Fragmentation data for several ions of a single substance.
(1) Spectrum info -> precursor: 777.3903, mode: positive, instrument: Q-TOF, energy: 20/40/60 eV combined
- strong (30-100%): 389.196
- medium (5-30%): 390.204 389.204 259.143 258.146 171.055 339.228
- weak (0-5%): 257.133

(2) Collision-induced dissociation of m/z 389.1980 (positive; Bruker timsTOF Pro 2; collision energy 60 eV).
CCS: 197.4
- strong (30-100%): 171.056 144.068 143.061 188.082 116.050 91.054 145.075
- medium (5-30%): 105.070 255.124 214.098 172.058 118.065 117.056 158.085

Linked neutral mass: 388.1915 from 777.3903 as [2M+H]+, 388.1907 from 389.1980 as [M+H]+
{"formula": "C23H24N4O2", "fragments": "from the [2M+H]+ precursor, 389.196 C23H25N4O2+, 171.055 C10H7N2O+", "smiles": "c1cc(C(=O)NC2CCN(C(=O)CCc3ccccc3)C2)ccc1-n1ccnc1"}
